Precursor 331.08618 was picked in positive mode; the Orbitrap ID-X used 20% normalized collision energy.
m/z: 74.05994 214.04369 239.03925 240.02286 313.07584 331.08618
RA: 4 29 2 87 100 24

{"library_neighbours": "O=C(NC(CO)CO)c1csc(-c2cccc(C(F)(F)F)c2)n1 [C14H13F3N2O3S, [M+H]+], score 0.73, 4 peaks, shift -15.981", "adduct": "[M+H]+", "formula": "C15H14N4O3S", "fragments": "313.07584 C15H13N4O2S+, 240.02286 C12H6N3OS+, 214.04369 C11H8N3S+, 74.05994 C3H8NO+", "neutral_losses": "H2O (water) to 313.07584", "smiles": "c1(C(=O)NC(CO)CO)nccnc1-c1nc2ccccc2s1"}
